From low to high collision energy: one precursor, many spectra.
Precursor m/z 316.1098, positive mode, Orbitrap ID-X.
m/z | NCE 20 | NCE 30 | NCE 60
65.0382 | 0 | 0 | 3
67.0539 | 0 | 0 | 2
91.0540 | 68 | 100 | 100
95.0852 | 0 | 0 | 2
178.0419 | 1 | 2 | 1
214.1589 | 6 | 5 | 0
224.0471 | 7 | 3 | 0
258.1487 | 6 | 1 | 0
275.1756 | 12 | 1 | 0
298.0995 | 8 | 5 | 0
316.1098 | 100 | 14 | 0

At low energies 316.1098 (C18H19ClNO2+) dominates the spectrum; 91.0540 (C7H7+) does so at high energies.
Adduct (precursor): [M+H]+. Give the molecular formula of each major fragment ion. 91.0540 C7H7+. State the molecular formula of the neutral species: C18H18ClNO2. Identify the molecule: Trans-1-benzyl-4-(4-chlorophenyl)pyrrolidine-3-carboxylic acid. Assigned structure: O=C(O)C1CN(Cc2ccccc2)CC1c1ccc(Cl)cc1.
